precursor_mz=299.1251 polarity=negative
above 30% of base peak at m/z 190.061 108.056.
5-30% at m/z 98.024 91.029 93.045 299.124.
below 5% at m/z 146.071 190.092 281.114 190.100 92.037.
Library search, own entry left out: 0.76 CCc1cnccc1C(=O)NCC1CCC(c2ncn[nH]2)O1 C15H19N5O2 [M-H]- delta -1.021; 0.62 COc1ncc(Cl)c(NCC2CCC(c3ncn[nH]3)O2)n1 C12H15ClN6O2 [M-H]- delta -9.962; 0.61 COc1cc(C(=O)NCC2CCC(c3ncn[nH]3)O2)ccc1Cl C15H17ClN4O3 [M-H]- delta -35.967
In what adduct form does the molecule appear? [M-H]-
Neutral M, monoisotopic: 300.1335
Formulas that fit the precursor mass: C12H26FO3PS (-0.2 ppm), C14H16N6O2 (-3.7 ppm), C14H18F6 (+3.7 ppm), C16H19F3O2 (-4.5 ppm); 20 CHNOPSFCl formulas within 5 ppm
Provide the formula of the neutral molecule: C14H16N6O2
Contained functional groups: amide
SMILES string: O=C(CCC(=O)NN=Cc1ccc[nH]1)NN=Cc1ccc[nH]1
Which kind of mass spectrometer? Orbitrap ID-X
Which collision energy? NCE 15
